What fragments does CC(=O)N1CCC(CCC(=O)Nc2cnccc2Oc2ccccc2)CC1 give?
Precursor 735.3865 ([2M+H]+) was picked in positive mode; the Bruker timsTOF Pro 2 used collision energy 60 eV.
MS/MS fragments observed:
Large (over 30%): 140.107 187.087. Medium (5 to 30%): 308.070.
CCS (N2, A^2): 265.1
